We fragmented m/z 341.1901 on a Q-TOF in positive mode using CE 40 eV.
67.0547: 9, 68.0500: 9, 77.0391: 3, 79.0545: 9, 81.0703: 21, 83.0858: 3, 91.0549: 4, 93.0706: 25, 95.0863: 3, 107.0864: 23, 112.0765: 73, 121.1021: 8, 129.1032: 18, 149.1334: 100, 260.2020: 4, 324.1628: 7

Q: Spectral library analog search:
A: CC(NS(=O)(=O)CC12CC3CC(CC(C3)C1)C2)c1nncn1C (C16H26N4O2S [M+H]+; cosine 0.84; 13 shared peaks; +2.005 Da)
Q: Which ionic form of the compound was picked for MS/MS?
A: [M+H]+
Q: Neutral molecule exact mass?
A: 340.1821
Q: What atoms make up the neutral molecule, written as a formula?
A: C17H28N2O3S
Q: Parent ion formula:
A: C17H29N2O3S+
Q: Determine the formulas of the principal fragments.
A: 149.1334 C11H17+, 129.1032 C6H13N2O+, 112.0765 C6H10NO+, 107.0864 C8H11+, 93.0706 C7H9+, 81.0703 C6H9+, 68.0500 C4H6N+, 67.0547 C5H7+
Q: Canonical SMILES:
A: NC(=O)CC1CCN(S(=O)(=O)CC2C3CC4CC(C3)CC2C4)C1
